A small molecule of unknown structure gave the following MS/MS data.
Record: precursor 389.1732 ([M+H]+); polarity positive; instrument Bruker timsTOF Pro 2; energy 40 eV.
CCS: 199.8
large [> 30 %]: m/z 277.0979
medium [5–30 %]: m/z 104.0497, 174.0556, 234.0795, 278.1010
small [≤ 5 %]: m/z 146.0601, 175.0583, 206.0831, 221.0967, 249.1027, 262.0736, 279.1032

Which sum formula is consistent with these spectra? C21H20N6O2. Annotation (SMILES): COc1ccc(-c2nn(-c3ccccc3)cc2C(=O)N(C)Cc2nnc[nH]2)cc1.
